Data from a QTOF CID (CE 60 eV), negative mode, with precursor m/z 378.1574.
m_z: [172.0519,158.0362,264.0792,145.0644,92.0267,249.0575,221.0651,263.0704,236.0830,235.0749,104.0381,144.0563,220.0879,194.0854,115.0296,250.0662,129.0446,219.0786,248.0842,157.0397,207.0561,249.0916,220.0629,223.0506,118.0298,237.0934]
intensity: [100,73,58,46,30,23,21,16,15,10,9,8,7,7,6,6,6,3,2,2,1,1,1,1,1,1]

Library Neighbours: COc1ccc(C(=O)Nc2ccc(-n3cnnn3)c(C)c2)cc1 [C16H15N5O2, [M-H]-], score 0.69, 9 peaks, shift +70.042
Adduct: [M-H]-
Candidate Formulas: C20H21N5O3 (+0.6 ppm), C12H22F5N5O3 (+1.0 ppm), C15H29F4NOS2 (+5.3 ppm), C13H26N5O6P (+6.9 ppm); 77 CHNOPSFCl formulas within 10 ppm
Formula: C20H21N5O3
Fragments: 263.0704 C17H11O3-, 249.0575 C16H9O3-, 235.0749 C16H11O2-, 145.0644 C10H9O-, 144.0563 C8H6N3-
Smiles: Cc1nnnn1-c1cccc(NC(=O)c2cccc(OCC3CCCO3)c2)c1
